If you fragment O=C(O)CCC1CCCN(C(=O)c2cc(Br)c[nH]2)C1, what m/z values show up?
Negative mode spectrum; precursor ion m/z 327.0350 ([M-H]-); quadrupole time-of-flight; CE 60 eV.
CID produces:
78.918/100 Br-, 143.946/20 C4H3BrN-, 156.103/50 C8H14NO2-, 252.996/3 C10H10BrN2O-, 283.040/5
